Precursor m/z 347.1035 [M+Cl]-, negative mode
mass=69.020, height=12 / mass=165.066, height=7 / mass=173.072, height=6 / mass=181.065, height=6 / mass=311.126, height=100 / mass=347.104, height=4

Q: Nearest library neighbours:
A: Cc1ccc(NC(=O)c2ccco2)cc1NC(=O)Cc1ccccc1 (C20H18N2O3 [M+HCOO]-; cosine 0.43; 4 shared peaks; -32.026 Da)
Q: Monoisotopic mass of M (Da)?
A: 312.1335
Q: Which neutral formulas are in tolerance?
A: C12H25O7P (+1.0 ppm), C9H22Cl2N8 (-1.1 ppm), C17H19F3O2 (+1.2 ppm), C15H16N6O2 (+2.0 ppm); 22 CHNOPSFCl formulas within 5 ppm
Q: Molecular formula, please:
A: C15H16N6O2
Q: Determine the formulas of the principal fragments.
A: 311.126 C15H15N6O2-, 173.072 C10H9N2O-, 69.020 CHN4-
Q: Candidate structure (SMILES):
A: n1nncn1CCCC(=O)Nc1ccc2c(C)cc(=O)[nH]c2c1
Q: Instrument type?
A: Orbitrap ID-X
Q: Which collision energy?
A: NCE 15%
